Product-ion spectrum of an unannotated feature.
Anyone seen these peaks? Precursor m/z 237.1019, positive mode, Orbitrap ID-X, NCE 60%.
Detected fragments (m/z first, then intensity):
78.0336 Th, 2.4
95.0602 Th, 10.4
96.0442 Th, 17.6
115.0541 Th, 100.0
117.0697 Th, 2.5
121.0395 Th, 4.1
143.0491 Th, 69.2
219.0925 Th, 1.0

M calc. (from [M+H]+): 237.1019 - 1.0073 = 236.0946 Da
Considering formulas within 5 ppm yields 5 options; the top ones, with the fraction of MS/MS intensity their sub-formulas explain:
C7H16N4O3S +1.3 ppm, 14%
C15H12N2O -1.4 ppm, 99%
C7H14ClFN6 -2.7 ppm, 88%
C10H12F4N2 +4.1 ppm, 6%
The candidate C15H12N2O wins on explained fragment intensity; error -1.4 ppm, RDBE 11.
What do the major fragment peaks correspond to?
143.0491 C10H7O+, loss of C5H6N2
121.0395 C6H5N2O+, loss of C9H8
115.0541 C9H7+, loss of C6H6N2O
95.0602 C5H7N2+, loss of C10H6O
Chemical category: Imidazopyridines / Imidazopyridinones
Final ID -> O=C1N=C2C=CC=CN2C12Cc1ccccc1C2 | C15H12N2O
